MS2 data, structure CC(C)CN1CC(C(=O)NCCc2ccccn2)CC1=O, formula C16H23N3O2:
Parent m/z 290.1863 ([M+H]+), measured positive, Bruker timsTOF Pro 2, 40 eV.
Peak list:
78.034 5 C5H4N+
84.045 4 C4H6NO+
86.097 6 C5H12N+
106.066 100 C7H8N+
205.098 4 C11H13N2O2+
